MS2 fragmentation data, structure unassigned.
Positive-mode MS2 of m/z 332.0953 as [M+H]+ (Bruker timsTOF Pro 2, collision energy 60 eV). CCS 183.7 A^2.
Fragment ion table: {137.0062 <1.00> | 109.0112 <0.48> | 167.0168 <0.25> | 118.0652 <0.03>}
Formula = C17H17NO4S
Smiles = O=C(O)CCc1ccc(NC(=O)c2cc3c(s2)CCOC3)cc1
